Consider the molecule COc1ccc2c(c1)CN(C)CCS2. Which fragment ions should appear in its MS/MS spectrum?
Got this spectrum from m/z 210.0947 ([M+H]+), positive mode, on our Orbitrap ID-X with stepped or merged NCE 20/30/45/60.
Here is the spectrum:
m/z: 44.979,58.065,88.021,107.049,109.065,138.013,153.037,210.095
Int.: 45,22,26,24,31,48,100,99
